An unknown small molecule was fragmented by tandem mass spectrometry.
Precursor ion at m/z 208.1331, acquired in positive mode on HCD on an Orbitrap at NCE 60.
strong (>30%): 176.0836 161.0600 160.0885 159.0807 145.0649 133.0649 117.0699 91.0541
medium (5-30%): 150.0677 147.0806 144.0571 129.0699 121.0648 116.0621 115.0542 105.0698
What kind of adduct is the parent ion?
[M+H]+
Give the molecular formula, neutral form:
C12H17NO2
Detected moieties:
methoxy, secondary amine, benzene ring
Structure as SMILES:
COc1cc2c(cc1OC)C(C)NCC2
Name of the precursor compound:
Salsolidine
Exam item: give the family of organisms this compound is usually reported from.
Fabaceae
